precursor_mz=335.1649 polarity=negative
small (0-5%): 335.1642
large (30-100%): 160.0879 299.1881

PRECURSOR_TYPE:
[M+Cl]-
Elemental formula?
C17H24N4O
What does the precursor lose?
ClH (hydrogen chloride) to 299.1881
Substructure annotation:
urea, benzene ring, imidazole
Report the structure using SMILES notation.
CC1CCCCC1NC(=O)NCCc1nc2ccccc2[nH]1
Instrument:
Bruker timsTOF Pro 2
Energy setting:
20 eV
CCS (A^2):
259.1
